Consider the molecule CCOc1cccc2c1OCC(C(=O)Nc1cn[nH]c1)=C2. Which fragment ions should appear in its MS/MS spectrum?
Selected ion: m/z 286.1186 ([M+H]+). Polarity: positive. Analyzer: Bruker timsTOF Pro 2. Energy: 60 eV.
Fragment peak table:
75.0234,0.16
77.0385,0.35
82.0404,0.18
91.0547,0.85
94.0401,0.12
101.0389,1.00
103.0548,0.52
110.0350,0.13
118.0411,0.29
119.0492,0.18
120.0557,0.11
121.0406,0.11
129.0343,0.82
131.0502,0.19
140.0497,0.21
147.0446,0.63
CCS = 184.1
